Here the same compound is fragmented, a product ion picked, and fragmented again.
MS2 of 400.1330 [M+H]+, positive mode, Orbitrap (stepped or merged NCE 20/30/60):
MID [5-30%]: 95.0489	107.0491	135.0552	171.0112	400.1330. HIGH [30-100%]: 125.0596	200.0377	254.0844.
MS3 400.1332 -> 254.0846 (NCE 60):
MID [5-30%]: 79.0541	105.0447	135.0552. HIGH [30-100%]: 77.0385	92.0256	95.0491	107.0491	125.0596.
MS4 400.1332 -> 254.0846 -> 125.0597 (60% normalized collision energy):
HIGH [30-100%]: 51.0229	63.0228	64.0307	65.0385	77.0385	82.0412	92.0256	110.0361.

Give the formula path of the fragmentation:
C20H22N3O4S+ -(C8H6N2O)-> C12H16NO3S+
{"formula": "C20H21N3O4S", "smiles": "c1ccc(S(=O)(=O)N2CCCC(n3cnc4ccccc4c3=O)C2)cc1OC"}
